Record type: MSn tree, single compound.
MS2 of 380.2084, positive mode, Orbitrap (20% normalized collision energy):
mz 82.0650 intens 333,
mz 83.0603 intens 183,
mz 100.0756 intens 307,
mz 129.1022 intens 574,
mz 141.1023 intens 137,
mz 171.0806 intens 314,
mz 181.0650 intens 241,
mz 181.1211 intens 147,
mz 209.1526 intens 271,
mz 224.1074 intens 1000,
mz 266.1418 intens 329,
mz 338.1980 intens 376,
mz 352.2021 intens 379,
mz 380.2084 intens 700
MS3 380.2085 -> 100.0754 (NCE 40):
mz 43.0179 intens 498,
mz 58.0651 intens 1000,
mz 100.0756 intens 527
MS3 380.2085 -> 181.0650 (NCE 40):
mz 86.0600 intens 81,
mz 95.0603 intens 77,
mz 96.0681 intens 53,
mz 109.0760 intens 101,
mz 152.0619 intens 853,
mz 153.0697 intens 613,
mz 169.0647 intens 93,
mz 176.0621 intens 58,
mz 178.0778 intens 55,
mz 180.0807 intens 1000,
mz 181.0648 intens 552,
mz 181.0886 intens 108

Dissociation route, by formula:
C21H26N5O2+ -(C16H16N4O)-> C5H10NO+
{"adduct": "[M+H]+", "formula": "C21H25N5O2", "smiles": "CC(=O)N1CCN(Cc2cn(CCOc3cccc4ccccc34)nn2)CC1"}
